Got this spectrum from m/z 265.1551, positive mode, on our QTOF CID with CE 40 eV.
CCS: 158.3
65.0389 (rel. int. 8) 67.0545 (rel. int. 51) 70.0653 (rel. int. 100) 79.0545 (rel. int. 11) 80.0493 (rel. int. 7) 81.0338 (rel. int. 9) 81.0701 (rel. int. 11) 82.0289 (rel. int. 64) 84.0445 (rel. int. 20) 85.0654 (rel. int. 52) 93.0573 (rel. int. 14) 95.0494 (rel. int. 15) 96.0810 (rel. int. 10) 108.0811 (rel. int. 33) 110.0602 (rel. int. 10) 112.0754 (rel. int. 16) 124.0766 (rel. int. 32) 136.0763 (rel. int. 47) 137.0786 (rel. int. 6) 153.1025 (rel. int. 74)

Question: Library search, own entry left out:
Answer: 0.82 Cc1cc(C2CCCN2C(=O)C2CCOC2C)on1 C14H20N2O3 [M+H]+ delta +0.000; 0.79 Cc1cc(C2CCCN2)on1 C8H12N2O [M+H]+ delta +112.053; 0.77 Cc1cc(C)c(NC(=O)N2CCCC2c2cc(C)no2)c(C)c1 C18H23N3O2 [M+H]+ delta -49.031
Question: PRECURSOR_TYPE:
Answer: [M+H]+
Question: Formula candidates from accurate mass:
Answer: C14H20N2O3 (+1.6 ppm), C12H25O4P (-4.6 ppm), C9H21ClN6O (+4.9 ppm), C8H21N6O2P (+5.5 ppm); 12 CHNOPSFCl formulas within 10 ppm
Question: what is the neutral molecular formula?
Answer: C14H20N2O3
Question: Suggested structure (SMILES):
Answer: Cc1cc(C2CCCN2C(=O)C2CCCOC2)on1
